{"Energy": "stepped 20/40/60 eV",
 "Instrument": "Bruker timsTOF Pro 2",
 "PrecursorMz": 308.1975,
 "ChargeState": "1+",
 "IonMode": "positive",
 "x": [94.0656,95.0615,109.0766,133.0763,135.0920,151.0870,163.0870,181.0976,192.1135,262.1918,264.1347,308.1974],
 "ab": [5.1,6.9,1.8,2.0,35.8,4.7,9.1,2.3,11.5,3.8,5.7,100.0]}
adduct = [M+H]+
neutral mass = 307.1896
precursor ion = C16H26N3O3+
neutral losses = CH2O2 (formic acid (or H2O + CO)) to 262.1918
formula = C16H25N3O3
groups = carboxylic acid, amide, imidazole
smiles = CCC(CC)(CNC(=O)C1CCc2cnc(C)n2C1)C(=O)O
